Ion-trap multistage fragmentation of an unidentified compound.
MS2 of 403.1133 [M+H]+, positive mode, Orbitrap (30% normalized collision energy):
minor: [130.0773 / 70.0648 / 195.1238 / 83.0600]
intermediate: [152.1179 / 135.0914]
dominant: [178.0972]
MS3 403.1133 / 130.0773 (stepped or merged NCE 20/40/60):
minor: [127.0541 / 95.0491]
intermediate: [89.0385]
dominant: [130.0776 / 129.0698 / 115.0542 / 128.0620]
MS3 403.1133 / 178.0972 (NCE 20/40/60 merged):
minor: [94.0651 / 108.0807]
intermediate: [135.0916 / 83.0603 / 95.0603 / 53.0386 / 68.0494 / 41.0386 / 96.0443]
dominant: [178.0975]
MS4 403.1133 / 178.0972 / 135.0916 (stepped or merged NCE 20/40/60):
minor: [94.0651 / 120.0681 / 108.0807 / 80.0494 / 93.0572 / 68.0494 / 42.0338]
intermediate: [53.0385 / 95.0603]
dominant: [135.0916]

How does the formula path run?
C19H24BrN4O+, minus C9H14BrN4O gives C10H10+
C19H24BrN4O+, minus C10H12BrN gives C9H12N3O+, minus CHNO gives C8H11N2+
1. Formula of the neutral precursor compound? C19H23BrN4O
2. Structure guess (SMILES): Cc1cnn(C2CCN(C(=O)NCC3(c4cccc(Br)c4)CC3)C2)c1
